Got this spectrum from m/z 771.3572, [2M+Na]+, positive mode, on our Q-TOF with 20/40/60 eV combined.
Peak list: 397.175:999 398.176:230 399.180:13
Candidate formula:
C20H26N2O5
